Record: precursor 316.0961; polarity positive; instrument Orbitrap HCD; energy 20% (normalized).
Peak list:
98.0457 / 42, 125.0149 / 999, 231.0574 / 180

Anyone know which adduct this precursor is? [M+H]+. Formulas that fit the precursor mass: C12H17N3O5S (-0.2 ppm), C15H14ClN5O (+0.4 ppm), C12H15ClFN5O2 (-3.2 ppm); 26 CHNOPSFCl formulas within 5 ppm. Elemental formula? C15H14ClN5O. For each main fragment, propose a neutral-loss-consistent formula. 231.0574 C14H12ClO+; 125.0149 C7H6Cl+; 98.0457 C2H4N5+. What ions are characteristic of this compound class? 125.0149 = chlorobenzyl. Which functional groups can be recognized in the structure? benzene ring, aryl chloride. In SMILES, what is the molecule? n1n[nH]nc1NCc1ccc(OCc2ccc(Cl)cc2)cc1.
